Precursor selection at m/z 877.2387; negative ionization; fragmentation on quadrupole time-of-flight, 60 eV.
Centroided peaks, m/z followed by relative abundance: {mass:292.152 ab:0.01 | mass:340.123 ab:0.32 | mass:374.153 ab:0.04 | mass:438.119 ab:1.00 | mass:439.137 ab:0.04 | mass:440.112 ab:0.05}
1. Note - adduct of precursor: [2M-H]-
2. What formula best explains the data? C19H25N3O5S2
